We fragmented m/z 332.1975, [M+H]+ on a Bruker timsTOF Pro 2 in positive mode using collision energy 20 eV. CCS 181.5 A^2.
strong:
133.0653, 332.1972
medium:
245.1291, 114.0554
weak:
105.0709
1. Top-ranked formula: C18H25N3O3
2. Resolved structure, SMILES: Cc1cc(C)cc(C(=O)N2CCN(C(=O)N3CCOCC3)CC2)c1
